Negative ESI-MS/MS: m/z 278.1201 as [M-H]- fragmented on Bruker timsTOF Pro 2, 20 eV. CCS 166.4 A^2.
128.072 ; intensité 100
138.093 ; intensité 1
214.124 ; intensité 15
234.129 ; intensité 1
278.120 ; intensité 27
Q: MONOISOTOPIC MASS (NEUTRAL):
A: 279.1271
Q: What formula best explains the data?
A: C15H18FNO3
Q: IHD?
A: 7
Q: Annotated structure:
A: CC(C(=O)N1CCCCC1C(=O)O)c1ccccc1F
